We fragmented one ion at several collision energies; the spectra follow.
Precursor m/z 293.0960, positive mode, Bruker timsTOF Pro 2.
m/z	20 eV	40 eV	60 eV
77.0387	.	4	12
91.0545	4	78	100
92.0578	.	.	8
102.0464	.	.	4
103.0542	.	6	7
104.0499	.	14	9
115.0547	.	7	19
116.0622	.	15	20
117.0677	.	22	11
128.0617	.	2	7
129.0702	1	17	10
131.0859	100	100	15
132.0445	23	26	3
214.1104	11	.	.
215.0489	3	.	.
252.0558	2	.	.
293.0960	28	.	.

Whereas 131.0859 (C10H11+) is the most intense fragment under gentle conditions, 91.0545 (C7H7+) prevails under harsh ones.
adduct: [M+H]+
fragments: 214.1104 C13H14N2O+; 131.0859 C10H11+; 129.0702 C10H9+; 116.0622 C9H8+; 115.0547 C9H7+; 91.0545 C7H7+; 77.0387 C6H5+
formula: C14H16N2O3S
smiles: CS(=O)(=O)Cc1noc(C(c2ccccc2)C2CC2)n1
name: 5-[cyclopropyl(phenyl)methyl]-3-(methanesulfonylmethyl)-1,2,4-oxadiazole
